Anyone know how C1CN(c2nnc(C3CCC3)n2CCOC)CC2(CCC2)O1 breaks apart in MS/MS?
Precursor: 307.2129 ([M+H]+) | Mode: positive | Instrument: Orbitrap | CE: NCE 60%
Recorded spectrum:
279.1817|18
251.1501|13
221.1396|13
195.1236|11
193.1080|7
191.0927|4
177.1132|7
175.0976|4
163.0976|4
151.0976|5
151.0499|4
137.0818|50
111.0661|7
67.0539|4
59.0489|100
55.0540|4
